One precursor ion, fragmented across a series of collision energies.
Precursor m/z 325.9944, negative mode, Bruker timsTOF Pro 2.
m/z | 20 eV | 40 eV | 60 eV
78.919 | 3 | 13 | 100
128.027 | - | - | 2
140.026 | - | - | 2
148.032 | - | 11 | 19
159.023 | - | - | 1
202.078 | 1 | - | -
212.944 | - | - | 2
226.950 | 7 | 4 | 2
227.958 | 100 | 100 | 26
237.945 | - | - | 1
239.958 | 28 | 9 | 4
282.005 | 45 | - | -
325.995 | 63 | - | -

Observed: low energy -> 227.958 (C7H4BrFN3-) base peak; high energy -> 78.919 (Br-) base peak.
Question: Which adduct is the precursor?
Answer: [M-H]-
Question: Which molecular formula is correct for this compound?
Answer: C12H11BrFN3O2
Question: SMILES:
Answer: C(=O)(CC1COC1)Nc1nc2cc(Br)c(F)cc2[nH]1
